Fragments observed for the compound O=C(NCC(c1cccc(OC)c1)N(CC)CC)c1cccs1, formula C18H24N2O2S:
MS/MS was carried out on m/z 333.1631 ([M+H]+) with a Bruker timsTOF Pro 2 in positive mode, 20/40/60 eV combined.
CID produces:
+ (up to 5%): 82.996 / 135.045 / 333.163 | ++ (5 to 30%): 176.071 | +++ (over 30%): 110.990 / 260.075
CCS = 177.1
